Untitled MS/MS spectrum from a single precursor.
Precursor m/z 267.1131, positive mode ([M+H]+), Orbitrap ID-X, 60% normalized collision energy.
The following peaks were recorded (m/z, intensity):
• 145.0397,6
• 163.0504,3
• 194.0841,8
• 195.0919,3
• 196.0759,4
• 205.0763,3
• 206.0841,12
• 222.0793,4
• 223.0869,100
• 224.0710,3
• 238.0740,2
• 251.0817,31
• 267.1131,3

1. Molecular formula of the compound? C16H14N2O2
2. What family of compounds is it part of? Organoheterocyclic compounds > Diazanaphthalenes > Benzodiazines
3. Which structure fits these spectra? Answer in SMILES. COc1cc2ncc(-c3ccccc3)nc2cc1OC
